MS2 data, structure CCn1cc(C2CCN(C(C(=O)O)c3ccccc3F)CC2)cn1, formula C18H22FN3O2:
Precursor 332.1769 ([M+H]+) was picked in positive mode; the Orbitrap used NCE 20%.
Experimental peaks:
[332.1769, 1.000] <C18H23FN3O2+>
[286.1717, 0.119] <C17H21FN3+>
[180.1497, 0.095] <C10H18N3+>
[236.1084, 0.074] <C13H15FNO2+>
[153.0347, 0.033] <C8H6FO2+>
[123.0917, 0.029] <C7H11N2+>
[178.1341, 0.022] <C10H16N3+>
